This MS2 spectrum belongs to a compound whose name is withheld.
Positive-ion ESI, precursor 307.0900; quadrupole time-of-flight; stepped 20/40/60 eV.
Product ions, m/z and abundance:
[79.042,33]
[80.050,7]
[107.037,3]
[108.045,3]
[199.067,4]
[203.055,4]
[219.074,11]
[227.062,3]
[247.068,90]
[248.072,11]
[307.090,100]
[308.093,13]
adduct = [M+H]+
formula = C15H12F2N2O3
groups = ester; amide; methoxy; benzene ring; pyridine; aryl fluoride
smiles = COC(=O)C(NC(=O)c1ccncc1)c1cc(F)ccc1F
